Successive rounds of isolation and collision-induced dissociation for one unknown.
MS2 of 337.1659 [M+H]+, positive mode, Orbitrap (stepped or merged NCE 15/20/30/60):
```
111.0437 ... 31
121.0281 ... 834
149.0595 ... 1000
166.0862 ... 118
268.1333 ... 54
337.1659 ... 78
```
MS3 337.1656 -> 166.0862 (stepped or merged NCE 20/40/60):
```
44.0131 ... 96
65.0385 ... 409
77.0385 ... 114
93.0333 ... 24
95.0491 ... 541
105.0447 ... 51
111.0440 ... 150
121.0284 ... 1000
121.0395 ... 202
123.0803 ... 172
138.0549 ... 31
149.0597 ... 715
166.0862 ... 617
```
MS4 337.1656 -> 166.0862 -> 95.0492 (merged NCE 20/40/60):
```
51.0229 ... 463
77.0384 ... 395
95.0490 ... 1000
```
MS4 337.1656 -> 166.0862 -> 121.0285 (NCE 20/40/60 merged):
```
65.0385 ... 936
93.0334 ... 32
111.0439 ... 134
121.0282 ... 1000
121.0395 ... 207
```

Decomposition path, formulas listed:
C19H21N4O2+ -(C10H9N3)-> C9H12NO2+ -(C3H5NO)-> C6H7O+
C19H21N4O2+ -(C10H9N3)-> C9H12NO2+ -(C2H7N)-> C7H5O2+
1. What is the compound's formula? C19H20N4O2
2. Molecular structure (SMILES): CCOc1ccc(C(=O)NC(Cn2nccn2)c2ccccc2)cc1
